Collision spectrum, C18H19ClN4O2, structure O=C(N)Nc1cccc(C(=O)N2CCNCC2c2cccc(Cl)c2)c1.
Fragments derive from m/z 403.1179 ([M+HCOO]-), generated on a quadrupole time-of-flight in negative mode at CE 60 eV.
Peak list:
116.051 20 C8H6N-
134.064 9
145.042 12 C8H5N2O-
146.048 8
166.007 100 C8H5ClNO-
192.021 28
223.090 10
259.061 30
259.065 27 C14H12ClN2O-
260.070 27
Collision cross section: 195.3
